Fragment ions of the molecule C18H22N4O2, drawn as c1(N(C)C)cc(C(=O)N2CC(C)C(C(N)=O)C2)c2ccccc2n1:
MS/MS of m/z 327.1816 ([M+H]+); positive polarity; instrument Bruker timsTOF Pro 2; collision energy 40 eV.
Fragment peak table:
strong (>30%): 327.182 [C18H23N4O2+] 199.087 [C12H11N2O+] 171.092 [C11H11N2+]
medium (5-30%): 201.103 [C12H13N2O+] 173.108 [C11H13N2+] 144.081 130.065 [C9H8N+]
CCS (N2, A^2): 179.3
